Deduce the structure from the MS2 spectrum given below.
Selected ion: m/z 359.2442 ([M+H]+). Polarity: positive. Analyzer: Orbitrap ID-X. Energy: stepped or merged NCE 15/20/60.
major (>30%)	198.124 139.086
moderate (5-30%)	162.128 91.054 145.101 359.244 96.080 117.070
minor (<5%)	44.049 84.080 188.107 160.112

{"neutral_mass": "358.2369", "diagnostic_ions": "91.054 = benzyl/tropylium, 84.080 = tetrahydropyridinium (piperidine type)", "formula": "C20H30N4O2", "groups": "amide, tertiary amine, urea, benzene ring, piperidine", "smiles": "CNC(=O)CN1CCC(NC(=O)N2CCC(c3ccccc3)CC2)CC1"}
